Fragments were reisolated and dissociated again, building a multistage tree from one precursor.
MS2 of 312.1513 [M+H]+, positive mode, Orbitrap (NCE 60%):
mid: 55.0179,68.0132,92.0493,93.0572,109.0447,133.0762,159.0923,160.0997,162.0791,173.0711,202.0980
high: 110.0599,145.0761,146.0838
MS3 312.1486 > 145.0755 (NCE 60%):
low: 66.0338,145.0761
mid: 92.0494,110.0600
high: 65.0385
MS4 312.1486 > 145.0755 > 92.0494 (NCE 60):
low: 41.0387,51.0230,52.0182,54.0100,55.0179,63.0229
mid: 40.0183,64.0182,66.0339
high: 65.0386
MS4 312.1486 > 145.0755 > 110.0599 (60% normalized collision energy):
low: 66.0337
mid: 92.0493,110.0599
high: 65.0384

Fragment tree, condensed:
C18H19FN3O+ -(C9H10FNO)-> C9H9N2+ -(C3H3N)-> C6H6N+
Formula	C18H18FN3O
Smiles	Cc1ccc2nc(C)c(C(=O)N(C)Cc3ccc(F)cc3)n2c1
